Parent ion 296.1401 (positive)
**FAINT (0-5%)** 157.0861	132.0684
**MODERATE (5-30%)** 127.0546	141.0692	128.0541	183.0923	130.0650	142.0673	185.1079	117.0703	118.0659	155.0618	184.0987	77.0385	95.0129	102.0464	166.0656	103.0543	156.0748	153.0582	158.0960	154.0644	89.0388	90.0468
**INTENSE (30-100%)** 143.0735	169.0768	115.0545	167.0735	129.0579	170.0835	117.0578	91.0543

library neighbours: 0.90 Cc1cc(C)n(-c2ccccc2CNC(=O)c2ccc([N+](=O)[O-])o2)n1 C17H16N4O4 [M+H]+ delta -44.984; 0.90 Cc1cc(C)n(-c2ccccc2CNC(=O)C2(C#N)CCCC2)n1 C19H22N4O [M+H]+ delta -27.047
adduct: [M+H]+
neutral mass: 295.1321
candidate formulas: C17H17N3O2 (+2.5 ppm), C15H22NO3P (-3.1 ppm), C11H19F2N3O4 (-5.2 ppm), C10H22FN5S2 (+9.3 ppm); 23 CHNOPSFCl formulas within 10 ppm
formula: C17H17N3O2
fragments: 170.0835 C11H10N2+; 169.0768 C11H9N2+; 167.0735 C12H9N+
smiles: Cc1cc(C)n(-c2ccccc2CNC(=O)c2ccco2)n1
instrument: Bruker timsTOF Pro 2
collision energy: 60 eV
ccs: 165.8
